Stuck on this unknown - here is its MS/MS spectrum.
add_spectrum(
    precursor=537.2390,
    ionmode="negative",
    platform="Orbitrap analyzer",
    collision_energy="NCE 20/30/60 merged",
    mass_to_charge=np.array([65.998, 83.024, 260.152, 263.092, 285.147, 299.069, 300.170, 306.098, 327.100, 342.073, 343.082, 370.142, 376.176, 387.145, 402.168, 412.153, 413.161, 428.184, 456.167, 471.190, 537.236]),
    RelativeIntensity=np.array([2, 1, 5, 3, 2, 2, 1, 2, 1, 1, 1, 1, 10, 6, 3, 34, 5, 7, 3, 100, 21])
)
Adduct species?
[M-H]-
Best-fit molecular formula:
C28H35ClN6O3
Annotated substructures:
amide; methoxy; tertiary amine; aniline nitrogen; benzene ring; morpholine; pyrimidine
Structure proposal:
COc1c(Nc2ncc(Cl)c(NC3C4C=CC(C4)C3C(N)=O)n2)ccc2c1CCC(N1CCOCC1)CC2
